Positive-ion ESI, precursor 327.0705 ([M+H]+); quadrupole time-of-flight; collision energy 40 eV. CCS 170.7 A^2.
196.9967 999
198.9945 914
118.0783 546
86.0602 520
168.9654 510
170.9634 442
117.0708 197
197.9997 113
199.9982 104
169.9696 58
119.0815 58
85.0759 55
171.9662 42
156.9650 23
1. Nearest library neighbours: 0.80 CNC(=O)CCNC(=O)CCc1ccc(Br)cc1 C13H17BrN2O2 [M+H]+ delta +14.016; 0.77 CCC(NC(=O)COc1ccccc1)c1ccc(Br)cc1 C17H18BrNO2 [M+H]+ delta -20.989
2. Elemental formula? C14H19BrN2O2
3. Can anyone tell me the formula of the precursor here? C14H20BrN2O2+
4. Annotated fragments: 196.9967 C9H10Br+; 118.0783 C9H10+; 86.0602 C4H8NO+
5. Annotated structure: CC(C)(C(=O)NCCCC(N)=O)c1ccc(Br)cc1
